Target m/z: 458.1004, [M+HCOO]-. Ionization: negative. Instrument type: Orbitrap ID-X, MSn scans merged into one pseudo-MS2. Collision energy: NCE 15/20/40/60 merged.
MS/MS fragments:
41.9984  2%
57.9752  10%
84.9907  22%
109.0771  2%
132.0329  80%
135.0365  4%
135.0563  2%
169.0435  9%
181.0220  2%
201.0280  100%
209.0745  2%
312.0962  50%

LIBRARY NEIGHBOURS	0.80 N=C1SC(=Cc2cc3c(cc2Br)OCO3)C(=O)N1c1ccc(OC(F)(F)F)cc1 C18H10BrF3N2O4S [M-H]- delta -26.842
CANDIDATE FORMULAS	C18H18F3N3O3S (+0.2 ppm), C11H26F2N3O5PS2 (+0.6 ppm), C21H20NO6P (-1.5 ppm); 104 CHNOPSFCl formulas within 5 ppm
FORMULA	C18H18F3N3O3S
DIAGNOSTIC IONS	41.9984 = cyanate
SMILES	CC(C)c1cc(=O)n2c(n1)SCC2CC(=O)Nc1ccc(OC(F)(F)F)cc1
